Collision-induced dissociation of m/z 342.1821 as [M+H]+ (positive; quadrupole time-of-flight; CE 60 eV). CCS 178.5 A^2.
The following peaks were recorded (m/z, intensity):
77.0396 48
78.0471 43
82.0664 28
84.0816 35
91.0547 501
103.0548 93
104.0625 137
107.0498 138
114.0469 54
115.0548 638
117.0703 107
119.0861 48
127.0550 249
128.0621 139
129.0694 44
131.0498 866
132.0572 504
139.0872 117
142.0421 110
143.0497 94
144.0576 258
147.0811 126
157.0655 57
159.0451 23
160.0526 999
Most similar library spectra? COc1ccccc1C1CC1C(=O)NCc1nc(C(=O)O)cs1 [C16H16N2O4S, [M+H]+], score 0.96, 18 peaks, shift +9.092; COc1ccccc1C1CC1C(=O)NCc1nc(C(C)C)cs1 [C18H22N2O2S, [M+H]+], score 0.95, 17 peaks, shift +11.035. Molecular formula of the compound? C19H23N3O3. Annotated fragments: 160.0526 C8H6N3O+, 144.0576 C8H6N3+, 132.0572 C7H6N3+, 131.0498 C9H7O+, 128.0621 C10H8+, 127.0550 C10H7+, 115.0548 C9H7+, 91.0547 C7H7+. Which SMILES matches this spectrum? COc1ccccc1C1CC1C(=O)N1CCCC(c2nc(C)no2)C1.
